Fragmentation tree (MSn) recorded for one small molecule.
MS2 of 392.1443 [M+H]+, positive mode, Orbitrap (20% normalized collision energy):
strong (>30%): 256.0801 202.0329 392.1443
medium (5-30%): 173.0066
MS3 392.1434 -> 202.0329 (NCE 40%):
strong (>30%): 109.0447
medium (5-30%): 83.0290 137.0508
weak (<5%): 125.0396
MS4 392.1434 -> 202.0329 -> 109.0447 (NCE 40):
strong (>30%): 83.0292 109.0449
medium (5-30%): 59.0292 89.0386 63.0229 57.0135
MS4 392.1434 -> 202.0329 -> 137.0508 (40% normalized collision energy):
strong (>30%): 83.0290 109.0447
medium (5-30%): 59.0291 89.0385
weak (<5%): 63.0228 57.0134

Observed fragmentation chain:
C19H23FN3O3S+ -(C11H14N2O)-> C8H9FNO2S+ -(CH3NO2S)-> C7H6F+
1. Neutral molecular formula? C19H22FN3O3S
2. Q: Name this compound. 3-cyclopropyl-6-{[1-(4-fluoro-2-methylbenzenesulfonyl)pyrrolidin-3-yl]methoxy}pyridazine
3. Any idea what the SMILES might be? Cc1cc(F)ccc1S(=O)(=O)N1CCC(COc2ccc(C3CC3)nn2)C1
